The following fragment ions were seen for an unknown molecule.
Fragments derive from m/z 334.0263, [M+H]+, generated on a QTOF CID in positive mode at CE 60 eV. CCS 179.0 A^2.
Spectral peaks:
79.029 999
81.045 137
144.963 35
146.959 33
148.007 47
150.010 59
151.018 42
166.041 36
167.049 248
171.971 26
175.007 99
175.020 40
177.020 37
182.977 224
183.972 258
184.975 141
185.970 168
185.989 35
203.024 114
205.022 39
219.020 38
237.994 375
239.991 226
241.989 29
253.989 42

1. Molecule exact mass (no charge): 333.0184
2. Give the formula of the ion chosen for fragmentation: C14H10Cl2N5O+
3. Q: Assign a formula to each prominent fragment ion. 253.989 C10H6Cl2N3O+; 237.994 C10H6Cl2N3+; 175.007 C9H4ClN2+; 144.963 C6H3Cl2+; 81.045 C4H5N2+; 79.029 C4H3N2+
4. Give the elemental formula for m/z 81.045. C4H5N2+
5. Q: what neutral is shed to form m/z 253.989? C4H4N2
6. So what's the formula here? C14H9Cl2N5O
7. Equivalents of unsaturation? 12
8. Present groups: amide, benzene ring, pyrazole, pyrimidine, aryl chloride
9. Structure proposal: O=C(Nc1cc(-c2cc(Cl)cc(Cl)c2)[nH]n1)c1ccncn1
